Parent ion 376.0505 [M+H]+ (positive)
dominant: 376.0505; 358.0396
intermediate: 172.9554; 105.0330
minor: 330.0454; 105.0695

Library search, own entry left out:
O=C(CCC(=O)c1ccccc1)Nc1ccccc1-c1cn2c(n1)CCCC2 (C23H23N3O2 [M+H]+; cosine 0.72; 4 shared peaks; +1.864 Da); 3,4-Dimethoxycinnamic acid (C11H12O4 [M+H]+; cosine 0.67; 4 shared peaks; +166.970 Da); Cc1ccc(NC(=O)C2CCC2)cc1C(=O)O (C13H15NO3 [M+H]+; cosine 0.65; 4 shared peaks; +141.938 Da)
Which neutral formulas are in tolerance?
C19H15Cl2NO3 (+0.9 ppm), C11H15F2NO9S (-0.9 ppm), C16H11FN3O5P (+3.2 ppm), C25H10ClNO (-5.0 ppm); 79 CHNOPSFCl formulas within 5 ppm
Chemical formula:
C19H15Cl2NO3
Annotate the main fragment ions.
358.0396 C19H14Cl2NO2+, 330.0454 C18H14Cl2NO+
Structure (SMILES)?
O=C(O)CCCc1nc(-c2ccc(Cl)c(Cl)c2)c(-c2ccccc2)o1
Which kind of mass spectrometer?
Orbitrap ID-X
Which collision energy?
20% (normalized)
